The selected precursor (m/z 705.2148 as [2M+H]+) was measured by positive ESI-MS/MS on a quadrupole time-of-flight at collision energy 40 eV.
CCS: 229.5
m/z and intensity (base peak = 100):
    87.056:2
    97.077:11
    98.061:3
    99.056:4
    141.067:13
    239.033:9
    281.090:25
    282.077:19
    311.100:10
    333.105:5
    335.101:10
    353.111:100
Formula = C17H15F3N2O3
Precursor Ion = C34H31F6N4O6+
Rdbe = 10
Groups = amide; lactam; benzene ring; furan; trifluoromethyl
Smiles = O=C1CCN(C(=O)c2ccc(-c3cccc(C(F)(F)F)c3)o2)CCN1
Name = 1-{5-[3-(trifluoromethyl)phenyl]furan-2-carbonyl}-1,4-diazepan-5-one
